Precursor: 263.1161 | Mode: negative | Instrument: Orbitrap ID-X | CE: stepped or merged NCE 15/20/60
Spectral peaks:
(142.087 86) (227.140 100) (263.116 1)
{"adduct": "[M+Cl]-", "formula": "C11H20N2O3", "smiles": "CC(C)NC(=O)NC1(C(=O)O)CCCCC1"}
